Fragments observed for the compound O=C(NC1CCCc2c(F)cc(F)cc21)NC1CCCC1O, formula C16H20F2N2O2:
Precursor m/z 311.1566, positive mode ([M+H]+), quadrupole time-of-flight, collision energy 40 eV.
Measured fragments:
167.067 : 100; 84.082 : 53; 127.036 : 33; 147.061 : 3; 165.052 : 2; 127.088 : 2
